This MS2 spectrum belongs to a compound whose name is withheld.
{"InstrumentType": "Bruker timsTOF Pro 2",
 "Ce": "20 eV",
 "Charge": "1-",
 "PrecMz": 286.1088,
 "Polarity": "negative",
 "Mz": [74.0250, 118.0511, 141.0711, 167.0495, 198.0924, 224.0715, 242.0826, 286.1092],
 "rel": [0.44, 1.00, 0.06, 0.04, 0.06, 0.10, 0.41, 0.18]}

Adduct [M-H]- -> M = 286.1088 + 1.0073 = 287.1161 Da
Filtering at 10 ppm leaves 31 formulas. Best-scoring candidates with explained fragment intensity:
C16H17NO4 +1.1 ppm, 100%
C8H21N3O6S +3.4 ppm, 100%
C10H18N5O3P +4.7 ppm, 100%
C9H14FN7O3 +6.5 ppm, 100%
Equal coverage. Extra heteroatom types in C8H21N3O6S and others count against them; C16H17NO4 stands (+1.1 ppm, RDBE 9).
Major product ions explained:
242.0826 C14H12NO3-, loss of C2H4O
224.0715 C14H10NO2-, loss of C2H6O2
198.0924 C13H12NO-, loss of C3H4O3
118.0511 C4H8NO3-, loss of C12H8O
74.0250 C2H4NO2-, loss of C14H12O2; glycinate
Fragment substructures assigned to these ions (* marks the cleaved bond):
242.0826 *C(NC(=O)Cc1cccc2ccccc12)C(=O)O
224.0715 *C(=O)C(*)NC(=O)Cc1cccc2ccccc12
198.0924 *C(*)NC(=O)Cc1cccc2ccccc12
118.0511 *NC(C(=O)O)C(C)O
Identity: 3-hydroxy-2-[2-(naphthalen-1-yl)acetamido]butanoic acid, C16H17NO4, structure CC(O)C(NC(=O)Cc1cccc2ccccc12)C(=O)O.
